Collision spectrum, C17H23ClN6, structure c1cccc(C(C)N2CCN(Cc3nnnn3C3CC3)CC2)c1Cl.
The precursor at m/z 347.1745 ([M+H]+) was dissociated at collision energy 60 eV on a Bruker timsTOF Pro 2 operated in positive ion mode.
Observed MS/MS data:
minor, up to 5% | 84.0678 [C4H8N2+], 102.0462 [C8H6+]
intermediate, 5 to 30% | 70.0651 [C4H8N+], 77.0385 [C6H5+], 99.0920 [C5H11N2+]
dominant, over 30% | 103.0547 [C8H7+], 139.0315 [C8H8Cl+]
Ion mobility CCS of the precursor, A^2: 179.4
